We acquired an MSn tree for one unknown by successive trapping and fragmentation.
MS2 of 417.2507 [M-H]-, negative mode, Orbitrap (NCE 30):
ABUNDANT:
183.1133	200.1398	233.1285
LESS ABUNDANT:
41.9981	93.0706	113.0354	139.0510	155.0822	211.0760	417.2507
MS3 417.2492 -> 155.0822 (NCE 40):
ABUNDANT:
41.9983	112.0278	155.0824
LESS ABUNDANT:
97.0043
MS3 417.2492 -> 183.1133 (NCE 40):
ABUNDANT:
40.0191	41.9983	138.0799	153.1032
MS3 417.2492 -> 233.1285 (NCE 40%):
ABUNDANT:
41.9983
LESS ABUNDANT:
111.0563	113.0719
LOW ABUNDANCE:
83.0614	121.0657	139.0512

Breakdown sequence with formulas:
C22H33N4O4- -(C15H22N2O2)-> C7H11N2O2-
C22H33N4O4- -(C13H18N2O2)-> C9H15N2O2-
C22H33N4O4- -(C9H16N2O2)-> C13H17N2O2-
{"formula": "C22H34N4O4", "smiles": "CC=CC=CC=CC(=O)N(C)C(C(=O)NC(C)C(=O)N1CCCC1C(N)=O)C(C)C"}
